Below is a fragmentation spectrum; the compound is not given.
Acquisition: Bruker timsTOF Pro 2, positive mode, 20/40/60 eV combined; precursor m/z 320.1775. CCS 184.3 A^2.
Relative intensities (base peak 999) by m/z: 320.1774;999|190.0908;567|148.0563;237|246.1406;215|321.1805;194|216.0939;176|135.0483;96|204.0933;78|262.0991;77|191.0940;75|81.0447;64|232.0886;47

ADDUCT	[M+H]+
FORMULA	C17H22FN3O2
SMILES	CCOC(CC)C(=O)NCc1ccc(-n2ccnc2C)c(F)c1
